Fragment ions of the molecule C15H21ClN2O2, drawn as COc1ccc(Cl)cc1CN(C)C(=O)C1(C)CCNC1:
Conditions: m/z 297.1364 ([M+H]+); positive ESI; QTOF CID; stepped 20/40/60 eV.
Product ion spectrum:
82.067   3.2 "C5H8N+"; 84.082   21.7 "C5H10N+"; 89.040   10.0 "C7H5+"; 91.055   4.2 "C7H7+"; 99.001   6.9 "C5H4Cl+"; 112.076   8.5 "C6H10NO+"; 125.016   66.7 "C7H6Cl+"; 127.032   6.0 "C7H8Cl+"; 141.103   3.9 "C7H13N2O+"; 155.027   100.0 "C8H8ClO+"; 186.069   12.4 "C9H13ClNO+"; 297.137   59.8 "C15H22ClN2O2+"
Collision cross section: 171.4
